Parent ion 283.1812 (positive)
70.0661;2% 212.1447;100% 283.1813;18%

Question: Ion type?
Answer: [M+H]+
Question: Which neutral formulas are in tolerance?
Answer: C18H22N2O (+2.5 ppm), C8H23FN8S (-4.0 ppm), C13H22F4N2 (+7.1 ppm); 14 CHNOPSFCl formulas within 10 ppm
Question: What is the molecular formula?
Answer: C18H22N2O
Question: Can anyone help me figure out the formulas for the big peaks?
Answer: 212.1447 C15H18N+
Question: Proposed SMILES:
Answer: CC(N)C(=O)N1CCCC1Cc1ccc2ccccc2c1
Question: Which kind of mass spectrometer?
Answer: Bruker timsTOF Pro 2
Question: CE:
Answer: 20 eV
Question: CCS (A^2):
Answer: 162.2
